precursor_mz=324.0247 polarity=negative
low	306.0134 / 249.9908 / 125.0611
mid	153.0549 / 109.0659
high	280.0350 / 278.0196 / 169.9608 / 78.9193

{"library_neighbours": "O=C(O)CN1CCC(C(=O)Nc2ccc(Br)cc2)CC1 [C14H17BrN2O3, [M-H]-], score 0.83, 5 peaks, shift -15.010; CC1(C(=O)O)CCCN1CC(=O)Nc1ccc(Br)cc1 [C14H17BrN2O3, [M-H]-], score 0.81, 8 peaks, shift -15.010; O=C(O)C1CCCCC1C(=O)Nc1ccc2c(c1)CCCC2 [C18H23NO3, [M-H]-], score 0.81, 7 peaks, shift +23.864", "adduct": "[M-H]-", "neutral_mass": "325.0314", "formula": "C14H16BrNO3", "fragments": "280.0350 C13H15BrNO-, 278.0196 C13H13BrNO-, 169.9608 C6H5BrN-, 153.0549 C8H9O3-, 78.9193 Br-", "diagnostic_ions": "78.9193 = bromide", "smiles": "O=C(O)C1CCCCC1C(=O)Nc1ccc(Br)cc1", "instrument": "Bruker timsTOF Pro 2", "collision_energy": "40 eV", "ccs": "243.2"}
